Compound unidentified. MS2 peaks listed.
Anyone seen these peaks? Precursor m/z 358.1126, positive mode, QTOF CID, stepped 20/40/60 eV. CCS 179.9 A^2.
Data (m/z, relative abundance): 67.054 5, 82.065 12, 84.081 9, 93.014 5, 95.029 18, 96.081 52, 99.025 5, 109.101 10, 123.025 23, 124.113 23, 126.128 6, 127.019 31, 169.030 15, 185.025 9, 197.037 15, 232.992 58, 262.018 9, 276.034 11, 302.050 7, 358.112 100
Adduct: [M+H]+
Neutral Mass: 357.1046
Fragments: 232.992 C8H6FO5S+; 124.113 C8H14N+; 123.025 C7H4FO+; 96.081 C6H10N+; 95.029 C6H4F+
Diagnostic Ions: 84.081 = tetrahydropyridinium (piperidine type)
Formula: C16H20FNO5S
Smiles: O=C(O)COc1ccc(S(=O)(=O)N2CCCC(C3CC3)C2)cc1F
